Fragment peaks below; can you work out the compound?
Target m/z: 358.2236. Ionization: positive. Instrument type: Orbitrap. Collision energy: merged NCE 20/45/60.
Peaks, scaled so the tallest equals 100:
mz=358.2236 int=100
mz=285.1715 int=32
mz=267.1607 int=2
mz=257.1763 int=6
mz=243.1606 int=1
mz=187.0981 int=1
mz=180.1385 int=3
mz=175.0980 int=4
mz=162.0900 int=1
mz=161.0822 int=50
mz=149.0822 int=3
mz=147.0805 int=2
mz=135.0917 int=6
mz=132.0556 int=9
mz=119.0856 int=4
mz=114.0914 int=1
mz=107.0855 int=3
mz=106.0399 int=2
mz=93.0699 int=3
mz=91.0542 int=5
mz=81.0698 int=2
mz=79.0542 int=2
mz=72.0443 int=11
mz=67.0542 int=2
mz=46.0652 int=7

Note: [M+H]+ assumed; M = 358.2236 - 1.0073 = 357.2163 Da.
Mass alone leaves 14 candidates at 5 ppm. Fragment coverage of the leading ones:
C19H27N5O2 -0.4 ppm, 100%
C10H29FN9O2P -0.7 ppm, 45%
C14H28ClN9 +2.0 ppm, 45%
The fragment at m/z 72.0443 argues against C14H28ClN9, since only C19H27N5O2 gives a fit, namely C3H6NO+.
Fragment-based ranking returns C19H27N5O2; error = -0.4 ppm, RDBE = 9.
Subformula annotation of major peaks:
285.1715 C16H21N4O+, loss of C3H7NO
161.0822 C8H9N4+, loss of C11H19NO2
132.0556 C7H6N3+, loss of C12H22N2O2
72.0443 C3H6NO+, loss of C16H22N4O
46.0652 C2H8N+, loss of C17H20N4O2
Structure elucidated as CCc1nc(C#N)cc(N2CCC(C3CCC(C(=O)N(C)C)O3)CC2)n1; its formula is C19H27N5O2.
FYI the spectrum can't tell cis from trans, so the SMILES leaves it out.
